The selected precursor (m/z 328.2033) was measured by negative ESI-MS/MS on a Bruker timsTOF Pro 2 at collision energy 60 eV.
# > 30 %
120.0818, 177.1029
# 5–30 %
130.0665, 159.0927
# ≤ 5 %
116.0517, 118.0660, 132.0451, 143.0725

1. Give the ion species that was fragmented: [M-H]-
2. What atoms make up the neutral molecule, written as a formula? C19H27N3O2
3. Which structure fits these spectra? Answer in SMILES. c1(NC(=O)CNC(=O)CN2CCC3CCCC32)ccccc1CC
